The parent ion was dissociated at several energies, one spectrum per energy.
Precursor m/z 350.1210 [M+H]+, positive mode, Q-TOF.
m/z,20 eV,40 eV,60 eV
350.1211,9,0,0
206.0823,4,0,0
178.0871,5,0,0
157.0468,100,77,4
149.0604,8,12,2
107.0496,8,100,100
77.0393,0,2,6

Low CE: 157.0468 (C8H7F2O+) most intense. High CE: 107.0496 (C7H7O+) most intense.
FRAGMENTS: 157.0468 C8H7F2O+; 107.0496 C7H7O+
FORMULA: C18H17F2NO4
SMILES: CC1Oc2ccccc2OC1C(=O)NCc1ccc(OC(F)F)cc1
